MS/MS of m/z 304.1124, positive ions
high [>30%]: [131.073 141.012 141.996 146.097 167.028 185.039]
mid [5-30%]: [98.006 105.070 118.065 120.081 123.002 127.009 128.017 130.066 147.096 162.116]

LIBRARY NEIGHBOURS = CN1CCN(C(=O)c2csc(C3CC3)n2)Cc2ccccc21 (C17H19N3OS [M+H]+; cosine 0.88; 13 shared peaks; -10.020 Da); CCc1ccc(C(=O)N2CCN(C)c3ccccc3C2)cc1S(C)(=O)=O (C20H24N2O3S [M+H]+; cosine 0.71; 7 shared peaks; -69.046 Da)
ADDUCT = [M+H]+
FORMULA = C15H17N3O2S
PRECURSOR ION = C15H18N3O2S+
SMILES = CN1CCN(C(=O)c2csc(CO)n2)Cc2ccccc21
INSTRUMENT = Bruker timsTOF Pro 2
COLLISION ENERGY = 40 eV
CCS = 164.9
